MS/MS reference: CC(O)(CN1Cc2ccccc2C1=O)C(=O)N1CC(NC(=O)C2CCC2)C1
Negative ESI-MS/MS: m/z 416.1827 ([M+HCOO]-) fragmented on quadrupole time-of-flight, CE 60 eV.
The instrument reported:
93.045 ... 21
96.045 ... 59
98.061 ... 281
105.045 ... 26
124.076 ... 119
131.038 ... 69
133.077 ... 130
140.072 ... 52
144.046 ... 1000
151.088 ... 51
Collision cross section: 204.3
